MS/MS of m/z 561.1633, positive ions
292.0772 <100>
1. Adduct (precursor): [2M+Na]+
2. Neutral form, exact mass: 269.0863
3. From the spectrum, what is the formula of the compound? C13H13F2NO3
4. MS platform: Bruker timsTOF Pro 2
5. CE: 20 eV
6. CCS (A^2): 222.3
